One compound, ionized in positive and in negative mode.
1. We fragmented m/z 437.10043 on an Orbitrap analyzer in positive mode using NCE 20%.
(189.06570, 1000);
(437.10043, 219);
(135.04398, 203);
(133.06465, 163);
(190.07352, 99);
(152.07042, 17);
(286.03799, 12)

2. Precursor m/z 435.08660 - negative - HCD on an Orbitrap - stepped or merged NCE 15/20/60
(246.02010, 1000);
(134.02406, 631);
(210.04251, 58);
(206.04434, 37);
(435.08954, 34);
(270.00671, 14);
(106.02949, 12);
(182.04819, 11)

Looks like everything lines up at 436.0932 from 437.10043 as [M+H]+; 436.0939 from 435.08660 as [M-H]- neutral.
Formula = C22H17ClN4O4
Fragments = from the [M+H]+ precursor, 189.06570 C10H9N2O2+, 135.04398 C8H7O2+
Smiles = COc1ccc(-c2nnc(COc3ccc(NC(=O)c4cccnc4Cl)cc3)o2)cc1
Name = 2-CHLORO-N-(4-{[5-(4-METHOXYPHENYL)-1,3,4-OXADIAZOL-2-YL]METHOXY}PHENYL)PYRIDINE-3-CARBOXAMIDE
